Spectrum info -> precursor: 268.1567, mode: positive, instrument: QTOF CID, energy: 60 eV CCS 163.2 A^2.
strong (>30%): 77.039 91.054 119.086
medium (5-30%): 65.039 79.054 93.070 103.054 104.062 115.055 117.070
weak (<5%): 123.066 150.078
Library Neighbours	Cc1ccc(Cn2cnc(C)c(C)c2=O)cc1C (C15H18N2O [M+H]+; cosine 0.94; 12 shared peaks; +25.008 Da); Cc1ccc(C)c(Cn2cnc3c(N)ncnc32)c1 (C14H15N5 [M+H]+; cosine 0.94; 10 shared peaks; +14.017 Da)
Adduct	[M+H]+
Formula	C15H17N5
Fragments	119.086 C9H11+, 104.062 C8H8+, 103.054 C8H7+, 91.054 C7H7+, 77.039 C6H5+
Diagnostic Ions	91.054 = benzyl/tropylium, 77.039 = phenyl
Smiles	[nH]1ncc2c(N(C)Cc3cc(C)ccc3C)ncnc12
